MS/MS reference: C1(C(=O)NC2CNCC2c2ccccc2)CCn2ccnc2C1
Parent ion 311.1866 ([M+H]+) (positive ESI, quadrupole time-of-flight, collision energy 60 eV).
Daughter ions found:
abundant [over 30%]:
121.076 [C7H9N2+]
less abundant [5 to 30%]:
106.053 [C6H6N2+] 119.061 [C7H7N2+] 128.062 [C10H8+] 129.070 [C10H9+] 81.045 [C4H5N2+] 91.055 [C7H7+] 149.071 [C8H9N2O+]
low abundance [up to 5%]:
127.055 [C10H7+] 115.055 [C9H7+] 117.071 [C9H9+] 82.052 [C4H6N2+]
